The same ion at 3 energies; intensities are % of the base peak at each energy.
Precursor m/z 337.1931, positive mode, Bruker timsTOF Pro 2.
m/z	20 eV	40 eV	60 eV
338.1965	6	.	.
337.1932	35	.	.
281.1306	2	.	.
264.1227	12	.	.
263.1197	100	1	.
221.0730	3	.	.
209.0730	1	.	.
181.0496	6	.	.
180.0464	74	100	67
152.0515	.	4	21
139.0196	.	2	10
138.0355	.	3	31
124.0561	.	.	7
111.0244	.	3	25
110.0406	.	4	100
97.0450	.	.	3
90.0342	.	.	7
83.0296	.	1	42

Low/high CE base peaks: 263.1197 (C14H16FN2O2+) / 110.0406 (C6H5FN+).
What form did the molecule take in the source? [M+H]+
Best-fit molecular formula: C18H25FN2O3
Enter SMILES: CC(=O)Nc1ccc(F)c(C(=O)N2CCC(OCC(C)C)CC2)c1
